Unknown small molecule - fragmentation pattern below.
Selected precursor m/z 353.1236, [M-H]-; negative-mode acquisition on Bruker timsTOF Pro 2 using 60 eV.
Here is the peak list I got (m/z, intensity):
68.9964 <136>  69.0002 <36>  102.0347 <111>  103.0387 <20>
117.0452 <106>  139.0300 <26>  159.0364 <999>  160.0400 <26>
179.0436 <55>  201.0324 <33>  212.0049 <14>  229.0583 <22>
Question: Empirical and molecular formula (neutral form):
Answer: C16H17F3N4O2
Question: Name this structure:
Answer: 1-[(oxolan-2-yl)methyl]-3-[1-phenyl-5-(trifluoromethyl)-1H-pyrazol-4-yl]urea
Question: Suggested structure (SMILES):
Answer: O=C(NCC1CCCO1)Nc1cnn(-c2ccccc2)c1C(F)(F)F
